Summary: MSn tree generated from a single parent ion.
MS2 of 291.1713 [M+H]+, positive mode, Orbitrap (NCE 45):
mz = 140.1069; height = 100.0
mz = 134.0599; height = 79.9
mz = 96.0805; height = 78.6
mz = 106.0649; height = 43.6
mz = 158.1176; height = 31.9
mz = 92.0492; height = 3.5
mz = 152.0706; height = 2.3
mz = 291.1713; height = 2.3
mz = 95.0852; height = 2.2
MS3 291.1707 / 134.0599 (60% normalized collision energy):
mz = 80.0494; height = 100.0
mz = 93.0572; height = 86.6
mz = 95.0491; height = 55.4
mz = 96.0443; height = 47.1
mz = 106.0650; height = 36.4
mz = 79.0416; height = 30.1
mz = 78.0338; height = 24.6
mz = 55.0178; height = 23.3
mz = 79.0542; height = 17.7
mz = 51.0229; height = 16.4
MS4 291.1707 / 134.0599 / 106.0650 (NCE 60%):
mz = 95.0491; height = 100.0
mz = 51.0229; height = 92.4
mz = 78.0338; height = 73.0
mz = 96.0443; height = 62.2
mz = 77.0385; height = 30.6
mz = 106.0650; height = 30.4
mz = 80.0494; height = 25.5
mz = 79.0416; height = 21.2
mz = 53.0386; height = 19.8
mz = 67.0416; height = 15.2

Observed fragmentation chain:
C16H23N2O3+, minus C8H15NO2 gives C8H8NO+, minus CO gives C7H8N+
Formula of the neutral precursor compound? C16H22N2O3. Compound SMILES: c1ncccc1CCC(=O)N1CCCC(CCC(=O)O)C1.
